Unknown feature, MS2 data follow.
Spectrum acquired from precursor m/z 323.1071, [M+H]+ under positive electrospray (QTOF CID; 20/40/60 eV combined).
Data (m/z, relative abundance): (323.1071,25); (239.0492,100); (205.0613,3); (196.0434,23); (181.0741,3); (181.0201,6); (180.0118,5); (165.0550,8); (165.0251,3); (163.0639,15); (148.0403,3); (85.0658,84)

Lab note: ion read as [M+H]+, so M = 323.1071 - 1.0073 = 322.0998 Da.
Got 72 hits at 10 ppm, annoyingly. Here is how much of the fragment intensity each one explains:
C15H16ClFN4O +0.5 ppm, 50%
C7H20ClFN6O3S +2.5 ppm, 67%
C13H12F2N6O2 +2.6 ppm, 57%
C15H18N2O4S +3.4 ppm, 67%
C13H20F2N2OS2 +4.1 ppm, 46%
Parsimony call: C15H18N2O4S (+3.4 ppm, RDBE 8) beats C7H20ClFN6O3S, which covers the fragments equally but needs more heteroatom kinds.
Peak-by-peak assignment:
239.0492 C10H11N2O3S+, loss of C5H8O
205.0613 C10H9N2O3+, loss of C5H10OS
85.0658 C5H9O+, loss of C10H10N2O3S
Parts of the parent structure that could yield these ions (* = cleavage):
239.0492 *Sc1nnc(-c2ccc(OC)c(OC)c2)o1
205.0613 *c1nnc(-c2ccc(OC)c(OC)c2)o1
85.0658 *C1CC(OC)C1
Assigned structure COc1ccc(-c2nnc(SC3CC(OC)C3)o2)cc1OC; molecular formula C15H18N2O4S.
